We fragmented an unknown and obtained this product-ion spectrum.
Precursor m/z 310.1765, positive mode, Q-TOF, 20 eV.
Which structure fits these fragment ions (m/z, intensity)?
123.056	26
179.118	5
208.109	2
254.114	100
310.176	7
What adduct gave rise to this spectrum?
[M+H]+
Which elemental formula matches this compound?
C15H23N3O4
Which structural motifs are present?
carboxylic acid, amide, morpholine, pyrazole
Best-matching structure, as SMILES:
CCc1c(C(=O)N2CCOC(C(=O)O)C2)cnn1C(C)(C)C
Can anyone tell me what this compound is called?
4-(1-tert-butyl-5-ethyl-1H-pyrazole-4-carbonyl)morpholine-2-carboxylic acid
